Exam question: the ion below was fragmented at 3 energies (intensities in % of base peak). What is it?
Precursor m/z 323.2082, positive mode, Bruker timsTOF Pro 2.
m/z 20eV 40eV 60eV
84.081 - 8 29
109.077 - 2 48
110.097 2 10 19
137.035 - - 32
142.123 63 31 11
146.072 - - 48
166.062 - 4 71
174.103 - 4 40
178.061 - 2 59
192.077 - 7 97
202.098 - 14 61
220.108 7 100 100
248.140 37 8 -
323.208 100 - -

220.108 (C11H14N3O2+) becomes the base peak at high energy, while 323.208 (C16H27N4O3+) holds that role at low energy.
Adduct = [M+H]+
Fragments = 248.140 C13H18N3O2+; 220.108 C11H14N3O2+; 202.098 C11H12N3O+; 192.077 C9H10N3O2+; 178.061 C8H8N3O2+; 174.103 C10H12N3+; 166.062 C7H8N3O2+; 146.072 C8H8N3+
Formula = C16H26N4O3
Smiles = CCOC(=O)c1cnc(NC2CCCN(CCOC)C2)nc1C
